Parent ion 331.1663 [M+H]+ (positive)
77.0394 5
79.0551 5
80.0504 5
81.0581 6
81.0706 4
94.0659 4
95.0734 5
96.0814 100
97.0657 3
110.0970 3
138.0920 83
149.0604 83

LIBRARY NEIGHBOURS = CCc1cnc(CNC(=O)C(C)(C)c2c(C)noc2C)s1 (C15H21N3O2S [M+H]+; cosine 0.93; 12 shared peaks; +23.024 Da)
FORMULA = C18H22N2O4
FRAGMENTS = 149.0604 C9H9O2+, 138.0920 C8H12NO+, 96.0814 C6H10N+, 95.0734 C6H9N+, 81.0581 C5H7N+, 80.0504 C5H6N+, 79.0551 C6H7+, 77.0394 C6H5+
SMILES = Cc1noc(C)c1C(C)(C)NC(=O)Cc1ccc2c(c1)OCCO2
INSTRUMENT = Bruker timsTOF Pro 2
COLLISION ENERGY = 40 eV
CCS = 177.0
